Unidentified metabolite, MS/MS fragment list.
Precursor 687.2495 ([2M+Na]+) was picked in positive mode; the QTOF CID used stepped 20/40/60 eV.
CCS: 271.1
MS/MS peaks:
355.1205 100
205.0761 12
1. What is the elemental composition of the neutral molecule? C16H20N4O2S
2. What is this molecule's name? N-(2-methoxypyridin-3-yl)-4-[(thiophen-3-yl)methyl]piperazine-1-carboxamide
3. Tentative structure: COc1ncccc1NC(=O)N1CCN(Cc2ccsc2)CC1
